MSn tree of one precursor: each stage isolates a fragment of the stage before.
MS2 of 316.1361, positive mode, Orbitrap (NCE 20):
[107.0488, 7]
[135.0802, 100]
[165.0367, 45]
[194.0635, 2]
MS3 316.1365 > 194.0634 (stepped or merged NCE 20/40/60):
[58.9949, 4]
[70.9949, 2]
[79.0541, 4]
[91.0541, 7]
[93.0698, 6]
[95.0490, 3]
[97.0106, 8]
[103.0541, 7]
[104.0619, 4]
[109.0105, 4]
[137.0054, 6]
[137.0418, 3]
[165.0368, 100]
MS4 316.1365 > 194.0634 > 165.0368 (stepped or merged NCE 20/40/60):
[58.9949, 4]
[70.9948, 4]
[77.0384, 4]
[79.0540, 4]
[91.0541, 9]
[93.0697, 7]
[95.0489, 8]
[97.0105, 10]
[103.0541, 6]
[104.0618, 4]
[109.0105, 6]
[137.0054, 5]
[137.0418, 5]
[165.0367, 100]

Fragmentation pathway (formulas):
C18H22NO2S+ -(C8H10O)-> C10H12NOS+ -(CH3N)-> C9H9OS+
Q: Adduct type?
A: [M+H]+
Q: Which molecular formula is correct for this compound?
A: C18H21NO2S
Q: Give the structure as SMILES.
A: CCOc1ccc(CNC(=O)c2cc3c(s2)CCCC3)cc1
